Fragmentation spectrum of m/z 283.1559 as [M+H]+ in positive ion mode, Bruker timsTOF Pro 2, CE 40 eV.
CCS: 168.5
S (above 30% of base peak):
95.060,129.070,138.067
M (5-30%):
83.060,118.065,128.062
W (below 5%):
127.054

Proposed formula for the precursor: C16H19N4O+. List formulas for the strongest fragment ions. 138.067 C6H8N3O+; 129.070 C10H9+; 95.060 C5H7N2+. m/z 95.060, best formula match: C5H7N2+. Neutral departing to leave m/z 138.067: C10H11N. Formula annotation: C16H18N4O. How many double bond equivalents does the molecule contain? 10. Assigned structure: O=C(NCc1cnn(C)c1)N1C2CCC1c1ccccc12.
